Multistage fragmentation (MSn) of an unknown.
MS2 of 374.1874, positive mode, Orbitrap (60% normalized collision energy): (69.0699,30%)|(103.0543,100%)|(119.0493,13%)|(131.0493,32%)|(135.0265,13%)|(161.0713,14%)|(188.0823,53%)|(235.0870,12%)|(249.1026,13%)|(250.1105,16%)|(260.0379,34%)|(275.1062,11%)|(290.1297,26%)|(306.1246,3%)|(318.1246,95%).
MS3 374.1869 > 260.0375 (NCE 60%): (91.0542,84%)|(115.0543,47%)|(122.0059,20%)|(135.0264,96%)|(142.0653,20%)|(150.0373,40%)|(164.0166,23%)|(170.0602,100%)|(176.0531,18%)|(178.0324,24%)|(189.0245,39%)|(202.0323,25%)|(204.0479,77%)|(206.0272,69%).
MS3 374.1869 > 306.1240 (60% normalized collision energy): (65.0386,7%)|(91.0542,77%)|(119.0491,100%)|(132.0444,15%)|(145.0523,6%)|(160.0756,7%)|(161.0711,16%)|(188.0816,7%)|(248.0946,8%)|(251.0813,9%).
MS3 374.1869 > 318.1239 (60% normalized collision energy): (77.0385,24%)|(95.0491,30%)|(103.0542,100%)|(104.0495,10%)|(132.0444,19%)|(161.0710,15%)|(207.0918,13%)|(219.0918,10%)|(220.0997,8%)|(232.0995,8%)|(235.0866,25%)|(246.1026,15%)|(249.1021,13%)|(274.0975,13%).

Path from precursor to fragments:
C23H24N3O2+ -(C5H8)-> C18H16N3O2+
C23H24N3O2+ -(C4H8)-> C19H16N3O2+
adduct: [M+H]+
formula: C23H23N3O2
smiles: COc1ccc(-n2nc(-c3ccc4c(c3)CCC(C)(C)O4)cc2CC#N)cc1
